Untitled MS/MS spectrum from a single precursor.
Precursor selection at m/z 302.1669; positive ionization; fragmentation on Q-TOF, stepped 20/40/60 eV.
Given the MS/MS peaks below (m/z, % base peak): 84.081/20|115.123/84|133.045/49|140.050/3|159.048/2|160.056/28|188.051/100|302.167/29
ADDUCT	[M+H]+
NEUTRAL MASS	301.1590
PRECURSOR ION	C17H21FN3O+
FRAGMENTS	188.051 C11H7FNO+; 160.056 C10H7FN+; 115.123 C6H15N2+; 84.081 C5H10N+
FORMULA	C17H20FN3O
RDBE	9
GROUPS	amide; secondary amine; benzene ring; pyrrolidine; aryl fluoride
SMILES	CNCC1CCN(C(=O)c2c[nH]cc2-c2ccc(F)cc2)C1
